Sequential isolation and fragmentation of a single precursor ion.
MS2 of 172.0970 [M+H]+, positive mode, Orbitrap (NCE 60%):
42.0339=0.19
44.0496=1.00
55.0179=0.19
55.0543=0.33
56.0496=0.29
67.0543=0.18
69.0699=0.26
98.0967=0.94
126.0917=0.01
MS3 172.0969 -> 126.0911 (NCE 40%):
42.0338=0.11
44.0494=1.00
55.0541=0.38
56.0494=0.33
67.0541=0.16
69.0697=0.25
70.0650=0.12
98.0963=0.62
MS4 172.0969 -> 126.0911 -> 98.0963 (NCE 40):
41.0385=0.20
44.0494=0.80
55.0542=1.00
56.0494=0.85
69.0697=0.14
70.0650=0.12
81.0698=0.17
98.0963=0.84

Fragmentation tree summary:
C8H14NO3+ -(CH2O2)-> C7H12NO+ -(CO)-> C6H12N+
FORMULA	C8H13NO3
SMILES	O=C(O)CN1CCCCCC1=O
